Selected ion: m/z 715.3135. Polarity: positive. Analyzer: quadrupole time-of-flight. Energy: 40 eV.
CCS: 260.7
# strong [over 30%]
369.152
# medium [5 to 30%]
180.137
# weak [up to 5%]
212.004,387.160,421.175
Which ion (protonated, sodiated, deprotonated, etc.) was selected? [2M+Na]+
Write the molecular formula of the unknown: C15H21F3N4O2
Groups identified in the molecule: alcohol, urea, trifluoromethyl
Suggested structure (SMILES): CC(O)CN(C(=O)Nc1ccc(C(F)(F)F)nn1)C1CCCCC1
State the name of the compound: 3-cyclohexyl-3-(2-hydroxypropyl)-1-[6-(trifluoromethyl)pyridazin-3-yl]urea
